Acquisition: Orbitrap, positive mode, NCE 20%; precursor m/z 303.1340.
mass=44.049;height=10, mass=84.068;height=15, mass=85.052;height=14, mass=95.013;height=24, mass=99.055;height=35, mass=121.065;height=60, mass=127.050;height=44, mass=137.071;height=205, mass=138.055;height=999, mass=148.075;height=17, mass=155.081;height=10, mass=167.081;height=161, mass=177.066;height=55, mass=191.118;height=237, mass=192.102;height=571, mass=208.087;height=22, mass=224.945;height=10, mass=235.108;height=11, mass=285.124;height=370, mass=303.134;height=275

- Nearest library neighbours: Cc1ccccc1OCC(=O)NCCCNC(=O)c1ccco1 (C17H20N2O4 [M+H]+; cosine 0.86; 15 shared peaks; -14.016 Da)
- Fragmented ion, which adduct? [M+H]+
- Assigned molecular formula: C16H18N2O4
- Which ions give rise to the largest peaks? 285.124 C16H17N2O3+; 192.102 C11H14NO2+; 191.118 C11H15N2O+; 138.055 C7H8NO2+; 137.071 C7H9N2O+
- Compound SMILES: Cc1ccc(OCC(=O)NCCNC(=O)c2ccco2)cc1
